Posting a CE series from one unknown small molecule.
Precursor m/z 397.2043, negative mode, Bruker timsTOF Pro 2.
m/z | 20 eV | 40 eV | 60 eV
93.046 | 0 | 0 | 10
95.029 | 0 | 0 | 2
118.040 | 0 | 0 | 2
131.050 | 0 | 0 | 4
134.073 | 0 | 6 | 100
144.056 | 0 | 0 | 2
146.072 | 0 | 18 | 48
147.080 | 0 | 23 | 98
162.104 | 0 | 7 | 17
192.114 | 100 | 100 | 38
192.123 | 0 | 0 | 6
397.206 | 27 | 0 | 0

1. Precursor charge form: [M-H]-
2. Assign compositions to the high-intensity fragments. 192.114 C10H14N3O-; 162.104 C9H12N3-; 146.072 C8H8N3-
3. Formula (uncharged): C22H27FN4O2
4. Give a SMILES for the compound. Cc1nc(N2CCOCC2)ccc1NC(=O)NC1(c2ccc(F)cc2)CCCC1
5. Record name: 3-[1-(4-fluorophenyl)cyclopentyl]-1-[2-methyl-6-(morpholin-4-yl)pyridin-3-yl]urea
